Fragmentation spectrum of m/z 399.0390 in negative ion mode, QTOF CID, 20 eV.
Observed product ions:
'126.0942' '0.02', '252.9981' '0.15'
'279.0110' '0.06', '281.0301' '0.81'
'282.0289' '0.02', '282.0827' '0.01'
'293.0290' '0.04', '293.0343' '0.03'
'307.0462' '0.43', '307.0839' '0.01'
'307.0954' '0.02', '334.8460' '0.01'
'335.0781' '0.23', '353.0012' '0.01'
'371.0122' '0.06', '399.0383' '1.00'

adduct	[M-H]-
formula	C16H21BrN2O3S
groups	amide, sulfone, tertiary amine, benzene ring, aryl bromide
smiles	c1(Br)ccc(C2(NC(=O)CN3CCS(=O)(=O)CC3)CCC2)cc1
